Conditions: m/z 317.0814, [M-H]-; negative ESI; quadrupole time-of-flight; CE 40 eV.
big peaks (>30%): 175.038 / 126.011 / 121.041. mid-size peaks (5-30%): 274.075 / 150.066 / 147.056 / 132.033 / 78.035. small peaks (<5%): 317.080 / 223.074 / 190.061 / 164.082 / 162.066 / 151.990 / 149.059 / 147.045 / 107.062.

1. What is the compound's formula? C15H15ClN4O2
2. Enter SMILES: c1cc(Cl)cc(NC(=O)CN(C)c2ccnc(C(N)=O)c2)c1
